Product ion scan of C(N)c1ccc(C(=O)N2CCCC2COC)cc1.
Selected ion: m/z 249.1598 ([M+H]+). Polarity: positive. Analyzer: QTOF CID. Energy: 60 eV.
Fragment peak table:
77.039:260 79.055:69 89.039:999 91.054:24 105.034:311 106.066:74 116.050:68 134.061:49
